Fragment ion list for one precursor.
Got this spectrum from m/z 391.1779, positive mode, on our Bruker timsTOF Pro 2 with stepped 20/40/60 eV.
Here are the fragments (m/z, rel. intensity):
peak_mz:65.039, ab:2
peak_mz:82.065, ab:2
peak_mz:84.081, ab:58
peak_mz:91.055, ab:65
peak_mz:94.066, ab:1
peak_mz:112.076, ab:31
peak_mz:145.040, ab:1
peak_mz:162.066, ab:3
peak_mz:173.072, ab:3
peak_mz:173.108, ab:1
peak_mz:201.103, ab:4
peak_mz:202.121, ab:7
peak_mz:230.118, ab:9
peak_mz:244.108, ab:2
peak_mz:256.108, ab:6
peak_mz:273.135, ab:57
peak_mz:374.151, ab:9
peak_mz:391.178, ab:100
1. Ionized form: [M+H]+
2. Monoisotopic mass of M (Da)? 390.1692
3. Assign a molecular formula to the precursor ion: C22H23N4O3+
4. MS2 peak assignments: 273.135 C14H17N4O2+, 91.055 C7H7+, 84.081 C5H10N+
5. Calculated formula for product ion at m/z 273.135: C14H17N4O2+
6. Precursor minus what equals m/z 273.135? C8H6O
7. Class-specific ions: 91.055 = benzyl/tropylium; 84.081 = tetrahydropyridinium (piperidine type)
8. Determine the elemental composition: C22H22N4O3
9. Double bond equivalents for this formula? 14
10. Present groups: amide; benzene ring; piperidine
11. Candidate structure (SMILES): NC(=O)c1ccc(-c2noc(C3CCCN(C(=O)Cc4ccccc4)C3)n2)cc1
